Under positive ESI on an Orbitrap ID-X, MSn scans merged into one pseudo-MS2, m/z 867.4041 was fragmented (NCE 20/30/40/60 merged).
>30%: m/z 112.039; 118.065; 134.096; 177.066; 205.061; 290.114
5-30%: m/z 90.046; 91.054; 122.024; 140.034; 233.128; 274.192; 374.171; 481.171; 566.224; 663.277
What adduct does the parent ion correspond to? [M+H]+
Neutral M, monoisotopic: 866.3963
MolecularFormula: C45H54N8O10
Which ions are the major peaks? 134.096 C9H12N+, 122.024 C6H4NO2+, 118.065 C8H8N+, 91.054 C7H7+
What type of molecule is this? Peptidomimetics / Depsipeptides
Functional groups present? lactone, amide, lactam, ketone, aniline nitrogen, benzene ring, pyridine
Proposed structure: C1(=O)CCN2C(=O)C(Cc3ccc(N(C)C)cc3)N(C)C(=O)C3CCCN3C(=O)C(CC)NC(=O)C(NC(=O)c3ncccc3O)C(C)OC(=O)C(c3ccccc3)NC(=O)C2C1
Putative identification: Pristinamycin IA
